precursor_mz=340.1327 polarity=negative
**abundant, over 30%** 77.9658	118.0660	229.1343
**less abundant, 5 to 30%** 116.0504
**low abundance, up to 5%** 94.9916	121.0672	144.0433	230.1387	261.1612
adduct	[M-H]-
formula	C15H23N3O4S
groups	amide, methoxy, sulfonamide, benzene ring, piperidine
smiles	COCc1ccc(CNC(=O)C2CCN(S(N)(=O)=O)CC2)cc1
instrument	Bruker timsTOF Pro 2
collision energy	60 eV
ccs	182.5
